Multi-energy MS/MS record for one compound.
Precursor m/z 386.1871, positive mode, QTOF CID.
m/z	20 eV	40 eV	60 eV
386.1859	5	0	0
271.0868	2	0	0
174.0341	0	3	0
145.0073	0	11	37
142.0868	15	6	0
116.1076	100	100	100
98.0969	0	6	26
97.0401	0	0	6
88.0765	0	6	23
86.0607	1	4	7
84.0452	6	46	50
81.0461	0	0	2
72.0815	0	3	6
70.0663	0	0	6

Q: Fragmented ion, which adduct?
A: [M+H]+
Q: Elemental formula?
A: C16H27N5O4S
Q: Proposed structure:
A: CC1COCCCN1C(=O)NC1CCN(S(=O)(=O)c2cnn(C)c2)CC1
